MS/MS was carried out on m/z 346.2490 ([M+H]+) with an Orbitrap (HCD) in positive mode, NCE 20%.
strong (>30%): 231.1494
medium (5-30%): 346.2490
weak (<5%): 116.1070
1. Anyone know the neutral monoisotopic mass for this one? 345.2416
2. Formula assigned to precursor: C20H32N3O2+
3. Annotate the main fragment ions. 231.1494 C14H19N2O+
4. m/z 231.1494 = C14H19N2O+
5. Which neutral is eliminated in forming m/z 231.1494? C6H13NO
6. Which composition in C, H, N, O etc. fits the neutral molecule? C20H31N3O2
7. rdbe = 7
8. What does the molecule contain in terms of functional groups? tertiary amine; urea; benzene ring; pyrrolidine
9. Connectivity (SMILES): CN(C(=O)NCC1CCN(CCc2ccccc2)C1)C1CCOCC1
